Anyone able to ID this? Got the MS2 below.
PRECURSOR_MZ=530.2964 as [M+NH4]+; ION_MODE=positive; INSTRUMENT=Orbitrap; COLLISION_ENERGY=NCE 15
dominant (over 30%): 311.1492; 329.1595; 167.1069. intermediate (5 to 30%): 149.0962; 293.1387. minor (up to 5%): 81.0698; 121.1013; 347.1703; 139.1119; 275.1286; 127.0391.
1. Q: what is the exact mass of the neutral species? 512.2621
2. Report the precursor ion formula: C26H44NO10+
3. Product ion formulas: 329.1595 C16H25O7+, 311.1492 C16H23O6+, 167.1069 C10H15O2+
4. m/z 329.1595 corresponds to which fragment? C16H25O7+
5. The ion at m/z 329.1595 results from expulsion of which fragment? C10H19NO3
6. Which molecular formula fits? C26H40O10
7. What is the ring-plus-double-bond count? 7
8. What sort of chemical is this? Lipids and lipid-like molecules / Saccharolipids
9. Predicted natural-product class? Terpenoids > Sesquiterpenoids > Germacrane sesquiterpenoids
10. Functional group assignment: ester, alcohol, glycoside
11. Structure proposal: CC(C)(O)C1CC=C(C(=O)OCC2OC(OC(=O)C3=CCC(C(C)(C)O)CC3)C(O)C(O)C2O)CC1
12. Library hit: Cuniloside B
